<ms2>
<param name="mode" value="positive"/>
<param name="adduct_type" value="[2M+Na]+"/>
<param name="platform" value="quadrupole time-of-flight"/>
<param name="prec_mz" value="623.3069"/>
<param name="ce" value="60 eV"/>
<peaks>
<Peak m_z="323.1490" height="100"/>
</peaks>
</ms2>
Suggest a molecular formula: C16H20N4O2
